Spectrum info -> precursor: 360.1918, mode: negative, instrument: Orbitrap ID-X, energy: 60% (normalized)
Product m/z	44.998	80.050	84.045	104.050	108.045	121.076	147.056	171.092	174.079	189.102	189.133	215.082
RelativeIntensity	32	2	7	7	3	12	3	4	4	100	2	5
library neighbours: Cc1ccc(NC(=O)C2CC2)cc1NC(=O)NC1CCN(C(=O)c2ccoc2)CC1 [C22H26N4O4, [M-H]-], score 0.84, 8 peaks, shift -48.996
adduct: [M+HCOO]-
neutral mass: 315.1947
formula: C18H25N3O2
fragments: 215.082 C12H11N2O2-, 189.102 C11H13N2O-, 121.076 C7H9N2-, 104.050 C7H6N-, 84.045 C4H6NO-
groups: amide, urea, benzene ring
smiles: Cc1ccc(NC(=O)NC2CCCCC2)cc1NC(=O)C1CC1
